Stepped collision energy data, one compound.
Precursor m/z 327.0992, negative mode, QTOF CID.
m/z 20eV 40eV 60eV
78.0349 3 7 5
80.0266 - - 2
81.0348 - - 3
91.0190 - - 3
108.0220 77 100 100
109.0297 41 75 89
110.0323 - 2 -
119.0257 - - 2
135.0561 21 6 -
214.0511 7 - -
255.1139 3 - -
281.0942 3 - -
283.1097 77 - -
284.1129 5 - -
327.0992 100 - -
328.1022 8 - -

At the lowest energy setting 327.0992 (C17H15N2O5-) is the base peak; at the highest, 108.0220 (C6H4O2-) is.
Adduct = [M-H]-
Fragments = 283.1097 C16H15N2O3-, 135.0561 C7H7N2O-, 109.0297 C6H5O2-, 108.0220 C6H4O2-
Formula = C17H16N2O5
Smiles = CN(CC1COc2ccccc2O1)C(=O)c1ccc(C(=O)O)nc1
